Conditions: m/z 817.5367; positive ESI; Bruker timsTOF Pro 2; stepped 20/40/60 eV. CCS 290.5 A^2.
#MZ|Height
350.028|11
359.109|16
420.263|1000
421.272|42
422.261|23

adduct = [2M+Na]+
neutral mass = 397.2729
formula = C24H35N3O2
precursor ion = C48H70N6NaO4+
rdbe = 9
